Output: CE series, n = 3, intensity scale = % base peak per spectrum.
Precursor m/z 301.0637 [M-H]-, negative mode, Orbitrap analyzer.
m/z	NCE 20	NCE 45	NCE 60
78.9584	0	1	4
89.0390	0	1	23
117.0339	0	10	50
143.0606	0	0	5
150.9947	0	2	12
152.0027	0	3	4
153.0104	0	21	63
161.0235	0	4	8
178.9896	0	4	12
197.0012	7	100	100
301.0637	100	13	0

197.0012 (C9H6ClO3-) becomes the base peak at high energy, while 301.0637 (C17H14ClO3-) holds that role at low energy.
1. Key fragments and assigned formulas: 197.0012 C9H6ClO3-, 178.9896 C9H4ClO2-, 153.0104 C8H6ClO-, 150.9947 C8H4ClO-, 117.0339 C8H5O-, 89.0390 C7H5-
2. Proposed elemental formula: C17H15ClO3
3. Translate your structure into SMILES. O=C(C=Cc1ccc(Cl)c(O)c1)OCCc1ccccc1
